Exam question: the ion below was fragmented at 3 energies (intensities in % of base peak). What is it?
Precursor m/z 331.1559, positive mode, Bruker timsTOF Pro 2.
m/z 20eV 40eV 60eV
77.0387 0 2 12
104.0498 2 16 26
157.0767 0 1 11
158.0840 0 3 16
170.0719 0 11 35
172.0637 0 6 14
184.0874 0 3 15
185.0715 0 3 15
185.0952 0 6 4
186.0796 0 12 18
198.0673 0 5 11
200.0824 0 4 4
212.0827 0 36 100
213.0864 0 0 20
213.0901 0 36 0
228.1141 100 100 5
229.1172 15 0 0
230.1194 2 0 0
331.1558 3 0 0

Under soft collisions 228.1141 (C13H14N3O+) leads; under hard collisions 212.0827 (C12H10N3O+) leads.
ADDUCT: [M+H]+
FRAGMENTS: 228.1141 C13H14N3O+, 213.0901 C12H11N3O+, 212.0827 C12H10N3O+, 198.0673 C11H8N3O+, 185.0715 C11H9N2O+, 184.0874 C11H10N3+, 170.0719 C10H8N3+, 158.0840 C10H10N2+
FORMULA: C20H18N4O
SMILES: n1cc(C(=O)N2CCN(C)c3ccccc32)cnc1-c1ccccc1
